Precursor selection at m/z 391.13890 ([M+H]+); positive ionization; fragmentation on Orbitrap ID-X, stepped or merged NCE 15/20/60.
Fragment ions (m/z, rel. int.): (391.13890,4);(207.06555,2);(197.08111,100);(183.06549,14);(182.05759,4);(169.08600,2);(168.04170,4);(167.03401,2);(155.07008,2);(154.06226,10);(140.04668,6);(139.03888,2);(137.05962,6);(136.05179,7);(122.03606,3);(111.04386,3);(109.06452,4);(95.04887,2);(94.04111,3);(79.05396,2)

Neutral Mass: 390.1315
Fragments: 197.08111 C10H13O4+, 183.06549 C9H11O4+, 154.06226 C8H10O3+, 140.04668 C7H8O3+, 136.05179 C8H8O2+
Formula: C20H22O8
Rdbe: 10
Groups: phenol; methoxy; benzene ring
Smiles: COc1cc2c(c(OC)c1OC)OCC1c3cc(O)c(OC)c(OC)c3OC21
